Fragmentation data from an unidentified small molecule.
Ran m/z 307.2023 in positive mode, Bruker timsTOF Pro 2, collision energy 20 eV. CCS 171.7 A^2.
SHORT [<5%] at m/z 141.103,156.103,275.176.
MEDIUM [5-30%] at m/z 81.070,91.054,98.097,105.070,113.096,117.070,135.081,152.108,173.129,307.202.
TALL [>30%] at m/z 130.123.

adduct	[M+H]+
formula	C17H26N2O3
smiles	COC1CCCCC1NC(=O)NC(CCO)c1ccccc1
